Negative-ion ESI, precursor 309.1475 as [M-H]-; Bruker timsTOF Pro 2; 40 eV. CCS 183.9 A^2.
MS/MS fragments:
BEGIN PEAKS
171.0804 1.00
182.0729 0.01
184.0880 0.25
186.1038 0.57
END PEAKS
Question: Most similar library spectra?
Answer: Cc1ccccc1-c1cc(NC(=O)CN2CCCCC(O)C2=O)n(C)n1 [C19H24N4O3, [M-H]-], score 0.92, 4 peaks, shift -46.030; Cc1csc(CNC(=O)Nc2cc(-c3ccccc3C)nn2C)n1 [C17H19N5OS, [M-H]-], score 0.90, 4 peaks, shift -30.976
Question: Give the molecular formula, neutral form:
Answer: C16H18N6O
Question: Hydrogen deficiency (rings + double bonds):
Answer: 11
Question: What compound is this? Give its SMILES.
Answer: Cc1ccccc1-c1cc(NC(=O)Nc2cnn(C)c2)n(C)n1
Question: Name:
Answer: 1-(1-methyl-1H-pyrazol-4-yl)-3-[1-methyl-3-(2-methylphenyl)-1H-pyrazol-5-yl]urea
